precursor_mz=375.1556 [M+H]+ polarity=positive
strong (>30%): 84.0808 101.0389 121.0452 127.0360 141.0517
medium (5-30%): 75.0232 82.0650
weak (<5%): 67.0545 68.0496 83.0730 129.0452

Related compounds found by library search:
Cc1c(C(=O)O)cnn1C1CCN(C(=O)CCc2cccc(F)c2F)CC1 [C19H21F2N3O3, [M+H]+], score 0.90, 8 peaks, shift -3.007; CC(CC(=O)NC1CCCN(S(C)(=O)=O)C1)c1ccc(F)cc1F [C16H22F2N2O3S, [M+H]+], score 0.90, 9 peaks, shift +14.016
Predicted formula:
C17H24F2N2O3S
Annotate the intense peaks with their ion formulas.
141.0517 C8H7F2+, 127.0360 C7H5F2+, 121.0452 C8H6F+, 101.0389 C8H5+, 84.0808 C5H10N+, 82.0650 C5H8N+, 75.0232 C6H3+, 67.0545 C5H7+
Can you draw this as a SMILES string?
CCN(C1CCN(C(=O)CCc2c(F)cccc2F)CC1)S(C)(=O)=O
Instrument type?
Bruker timsTOF Pro 2
Which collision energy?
60 eV
Collision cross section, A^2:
180.2
